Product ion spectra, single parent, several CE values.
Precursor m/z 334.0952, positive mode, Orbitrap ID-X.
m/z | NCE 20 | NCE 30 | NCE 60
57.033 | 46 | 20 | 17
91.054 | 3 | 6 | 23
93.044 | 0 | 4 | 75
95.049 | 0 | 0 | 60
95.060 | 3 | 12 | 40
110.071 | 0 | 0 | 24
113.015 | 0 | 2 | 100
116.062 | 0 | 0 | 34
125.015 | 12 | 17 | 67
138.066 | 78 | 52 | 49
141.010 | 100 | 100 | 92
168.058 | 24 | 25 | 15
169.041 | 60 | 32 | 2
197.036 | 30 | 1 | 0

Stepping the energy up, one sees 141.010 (C7H6ClO+) lose its lead to 113.015 (C6H6Cl+).
{"adduct": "[M+H]+", "fragments": "197.036 C10H10ClO2+; 169.041 C9H10ClO+; 168.058 C9H11ClN+; 141.010 C7H6ClO+; 138.066 C6H8N3O+; 125.015 C7H6Cl+; 116.062 C9H8+; 113.015 C6H6Cl+", "formula": "C16H16ClN3O3", "smiles": "Clc1ccc(C(CC)(NC(=O)c2ccnc(C)n2)C(=O)O)cc1"}
